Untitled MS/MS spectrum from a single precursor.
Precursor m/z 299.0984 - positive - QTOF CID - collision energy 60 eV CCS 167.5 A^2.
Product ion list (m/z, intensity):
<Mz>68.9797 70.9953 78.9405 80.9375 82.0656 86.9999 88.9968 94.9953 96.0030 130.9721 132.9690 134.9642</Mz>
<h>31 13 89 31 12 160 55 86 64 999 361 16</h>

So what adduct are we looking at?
[M+H]+
Formula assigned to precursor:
C14H20ClN2OS+
Neutral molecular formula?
C14H19ClN2OS
How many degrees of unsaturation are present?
6
Structure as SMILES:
O=C(NC1CCN(Cc2ccc(Cl)s2)CC1)C1CC1
